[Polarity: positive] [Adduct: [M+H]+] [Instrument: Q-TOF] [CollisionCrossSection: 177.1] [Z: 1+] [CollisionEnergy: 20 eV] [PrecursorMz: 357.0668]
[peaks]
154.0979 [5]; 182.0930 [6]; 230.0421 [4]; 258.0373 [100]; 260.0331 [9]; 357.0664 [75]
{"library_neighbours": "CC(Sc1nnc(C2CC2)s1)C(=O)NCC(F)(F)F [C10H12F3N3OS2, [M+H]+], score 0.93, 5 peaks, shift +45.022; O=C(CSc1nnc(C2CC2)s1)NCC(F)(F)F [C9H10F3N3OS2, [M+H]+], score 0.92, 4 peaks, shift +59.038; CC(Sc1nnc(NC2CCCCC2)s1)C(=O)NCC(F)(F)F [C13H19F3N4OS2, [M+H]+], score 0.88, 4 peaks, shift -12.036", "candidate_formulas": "C18H14Cl2N4 (-0.1 ppm), C11H15F3N4O2S2 (+1.9 ppm), C14H9FN8OS (-2.5 ppm), C18H16ClF3S (-5.1 ppm), C12H16F3N2O3PS (+6.7 ppm); 146 CHNOPSFCl formulas within 10 ppm", "formula": "C11H15F3N4O2S2", "fragments": "258.0373 C9H12N3O2S2+", "smiles": "c1(N2CCOCC2)nnc(SC(C)C(=O)NCC(F)(F)F)s1"}
